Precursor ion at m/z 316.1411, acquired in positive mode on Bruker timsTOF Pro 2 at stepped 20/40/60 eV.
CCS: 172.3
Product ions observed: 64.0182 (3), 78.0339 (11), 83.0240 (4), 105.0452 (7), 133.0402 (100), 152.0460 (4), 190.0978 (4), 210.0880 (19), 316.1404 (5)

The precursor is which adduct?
[M+H]+
What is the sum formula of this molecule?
C15H17N5O3
Substructures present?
amide; nitrile; morpholine
Annotation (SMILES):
c1cc(C#N)n(C)c1C(=O)N1CC(C)OC(c2nc(C)no2)C1
